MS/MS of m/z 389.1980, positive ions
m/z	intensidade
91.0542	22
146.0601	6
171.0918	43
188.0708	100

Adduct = [M+H]+
Neutral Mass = 388.1899
Formula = C23H24N4O2
Diagnostic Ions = 91.0542 = benzyl/tropylium
Smiles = CC(=O)N1CCc2cc(C(=O)N(C)Cc3nccn3Cc3ccccc3)ccc21
Instrument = Orbitrap ID-X
Collision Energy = NCE 30
